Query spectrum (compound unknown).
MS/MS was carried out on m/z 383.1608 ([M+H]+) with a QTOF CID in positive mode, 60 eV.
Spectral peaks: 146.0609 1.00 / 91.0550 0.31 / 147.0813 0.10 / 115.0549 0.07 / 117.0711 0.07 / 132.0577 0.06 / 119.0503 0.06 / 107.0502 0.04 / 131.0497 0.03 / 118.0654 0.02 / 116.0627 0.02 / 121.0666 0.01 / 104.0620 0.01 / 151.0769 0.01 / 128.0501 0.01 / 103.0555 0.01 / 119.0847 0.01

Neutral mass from [M+H]+: 383.1608 - 1.0073 = 382.1535 Da.
Formula: C21H22N2O5, +1.7 ppm, RDBE 12 (one of 110 candidates at 10 ppm).
Proposed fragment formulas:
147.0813 C10H11O+, loss of C11H12N2O4
146.0609 C9H8NO+, loss of C12H15NO4
132.0577 C9H8O+, loss of C12H15N2O4
119.0503 C8H7O+, loss of C13H16N2O4
117.0711 C9H9+, loss of C12H14N2O5
115.0549 C9H7+, loss of C12H16N2O5
107.0502 C7H7O+, loss of C14H16N2O4
91.0550 C7H7+, loss of C14H16N2O5; benzyl/tropylium
Suggested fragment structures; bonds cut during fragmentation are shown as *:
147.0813 *CC(*)(C)c1cccc(OC)c1
146.0609 *CN1Cc2ccccc2C1=O
132.0577 *C(*)(C)c1cccc(OC)c1
119.0503 *Cc1ccccc1C(*)=O
Structure: COc1cccc(C(C)(CC(=O)O)NC(=O)CN2Cc3ccccc3C2=O)c1 (C21H22N2O5).
